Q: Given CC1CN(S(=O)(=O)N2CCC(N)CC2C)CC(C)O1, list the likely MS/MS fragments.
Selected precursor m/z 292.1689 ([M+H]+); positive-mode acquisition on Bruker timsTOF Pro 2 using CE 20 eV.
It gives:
177.070 999 C6H13N2O2S+
116.108 398 C6H14NO+
275.143 69 C12H23N2O3S+
112.077 59 C6H10NO+
292.170 34 C12H26N3O3S+
98.098 22 C6H12N+
